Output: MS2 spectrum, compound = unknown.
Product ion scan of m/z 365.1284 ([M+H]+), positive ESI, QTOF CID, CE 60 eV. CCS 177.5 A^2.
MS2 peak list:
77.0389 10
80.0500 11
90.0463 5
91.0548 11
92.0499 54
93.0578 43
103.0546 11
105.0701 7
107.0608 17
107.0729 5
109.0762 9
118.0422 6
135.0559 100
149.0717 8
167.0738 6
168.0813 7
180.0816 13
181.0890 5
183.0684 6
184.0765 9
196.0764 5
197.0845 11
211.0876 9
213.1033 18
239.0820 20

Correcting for [M+H]+, the parent compound comes out at 365.1284 - 1.0073 = 364.1211 Da.
Mass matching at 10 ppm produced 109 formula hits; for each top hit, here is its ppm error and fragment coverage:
C24H16N2O2 -0.1 ppm, 100%
C16H20N4O4S +1.6 ppm, 100%
C17H16N8S -2.0 ppm, 100%
C19H17ClN6 +2.2 ppm, 100%
C18H22Cl2N4 -2.8 ppm, 100%
The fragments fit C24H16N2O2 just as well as C16H20N4O4S, but the true formula is C16H20N4O4S (+1.6 ppm, RDBE 9).
Working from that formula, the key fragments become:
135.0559 C7H7N2O+, loss of C9H14N2O3S
107.0608 C6H7N2+, loss of C10H14N2O4S
103.0546 C8H7+, loss of C8H14N4O4S
93.0578 C6H7N+, loss of C10H14N3O4S
92.0499 C6H6N+, loss of C10H15N3O4S
91.0548 C7H7+, loss of C9H14N4O4S; benzyl/tropylium
80.0500 C5H6N+, loss of C11H15N3O4S
These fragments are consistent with 3-[2-(4-methoxy-3-sulfamoylphenyl)ethyl]-1-[(pyridin-3-yl)methyl]urea, C16H20N4O4S (COc1ccc(CCNC(=O)NCc2cccnc2)cc1S(N)(=O)=O).
